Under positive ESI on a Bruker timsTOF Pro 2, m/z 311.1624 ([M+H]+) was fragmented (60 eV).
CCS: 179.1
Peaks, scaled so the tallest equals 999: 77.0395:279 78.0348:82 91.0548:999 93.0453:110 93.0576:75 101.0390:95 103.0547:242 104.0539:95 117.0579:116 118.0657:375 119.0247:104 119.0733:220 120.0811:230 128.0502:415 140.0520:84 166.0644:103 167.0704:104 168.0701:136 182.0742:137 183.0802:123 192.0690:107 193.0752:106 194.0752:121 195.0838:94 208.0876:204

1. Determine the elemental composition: C16H18N6O
2. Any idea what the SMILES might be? CN(C)CCc1ccc(NC(=O)c2cccn3nnnc23)cc1
3. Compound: N-{4-[2-(dimethylamino)ethyl]phenyl}-[1,2,3,4]tetrazolo[1,5-a]pyridine-8-carboxamide
